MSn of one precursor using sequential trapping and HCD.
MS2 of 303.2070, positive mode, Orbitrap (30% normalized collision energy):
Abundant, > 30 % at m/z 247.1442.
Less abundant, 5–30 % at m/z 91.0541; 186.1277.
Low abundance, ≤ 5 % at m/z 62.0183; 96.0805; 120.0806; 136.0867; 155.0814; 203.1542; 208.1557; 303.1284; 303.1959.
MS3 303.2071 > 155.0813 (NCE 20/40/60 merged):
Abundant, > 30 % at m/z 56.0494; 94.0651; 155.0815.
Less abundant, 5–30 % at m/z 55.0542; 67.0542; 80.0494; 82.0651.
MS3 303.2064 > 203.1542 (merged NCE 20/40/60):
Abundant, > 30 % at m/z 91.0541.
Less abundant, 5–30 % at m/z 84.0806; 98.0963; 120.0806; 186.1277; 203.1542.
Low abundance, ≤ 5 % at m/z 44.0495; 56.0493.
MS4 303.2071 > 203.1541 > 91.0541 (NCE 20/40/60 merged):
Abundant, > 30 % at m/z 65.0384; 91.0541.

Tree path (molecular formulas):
C18H27N2O2+ -(C11H16)-> C7H11N2O2+
C18H27N2O2+ -(C5H8O2)-> C13H19N2+ -(C6H12N2)-> C7H7+
Ion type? [M+H]+
Give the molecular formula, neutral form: C18H26N2O2
Connectivity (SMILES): c1ccccc1CN1CC2(CCCN2C(=O)OC(C)(C)C)C1
